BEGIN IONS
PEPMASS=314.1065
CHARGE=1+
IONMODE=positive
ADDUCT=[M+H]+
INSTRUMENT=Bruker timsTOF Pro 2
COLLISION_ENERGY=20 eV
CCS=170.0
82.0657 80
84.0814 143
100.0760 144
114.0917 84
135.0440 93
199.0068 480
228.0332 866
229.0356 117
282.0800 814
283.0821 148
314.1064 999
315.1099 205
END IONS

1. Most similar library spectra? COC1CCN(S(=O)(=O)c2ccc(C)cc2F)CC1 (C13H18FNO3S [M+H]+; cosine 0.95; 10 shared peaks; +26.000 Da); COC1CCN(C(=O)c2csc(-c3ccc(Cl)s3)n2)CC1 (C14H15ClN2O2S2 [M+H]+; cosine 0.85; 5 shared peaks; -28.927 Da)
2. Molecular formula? C14H19NO5S
3. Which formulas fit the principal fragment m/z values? 282.0800 C13H16NO4S+; 228.0332 C9H10NO4S+; 199.0068 C8H7O4S+; 135.0440 C8H7O2+; 114.0917 C6H12NO+; 100.0760 C5H10NO+; 84.0814 C5H10N+; 82.0657 C5H8N+
4. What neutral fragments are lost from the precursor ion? CH4O (methanol) to 282.0800
5. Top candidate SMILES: COC1CCN(S(=O)(=O)c2ccc(CC(=O)O)cc2)CC1
